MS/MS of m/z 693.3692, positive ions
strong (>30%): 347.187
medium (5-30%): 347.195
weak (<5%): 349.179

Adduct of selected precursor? [2M+H]+. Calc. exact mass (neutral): 346.1805. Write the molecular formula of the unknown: C18H23FN4O2. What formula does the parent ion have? C36H47F2N8O4+. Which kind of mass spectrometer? Bruker timsTOF Pro 2. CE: 20 eV. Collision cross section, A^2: 261.9.
